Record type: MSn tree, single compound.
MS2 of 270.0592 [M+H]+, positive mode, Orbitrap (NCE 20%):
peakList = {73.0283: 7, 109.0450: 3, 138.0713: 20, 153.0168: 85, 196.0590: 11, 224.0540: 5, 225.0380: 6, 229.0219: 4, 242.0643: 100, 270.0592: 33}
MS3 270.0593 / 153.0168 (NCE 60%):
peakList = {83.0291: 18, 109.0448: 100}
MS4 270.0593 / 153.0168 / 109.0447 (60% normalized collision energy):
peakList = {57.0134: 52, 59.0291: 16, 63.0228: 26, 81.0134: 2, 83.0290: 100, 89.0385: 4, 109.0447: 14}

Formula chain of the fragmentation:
C12H13FNO3S+, minus C4H7NO3 gives C8H6FS+, minus CS gives C7H6F+
Formula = C12H12FNO3S
Smiles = Fc1ccc(CC2SCC(C(=O)O)NC2=O)cc1
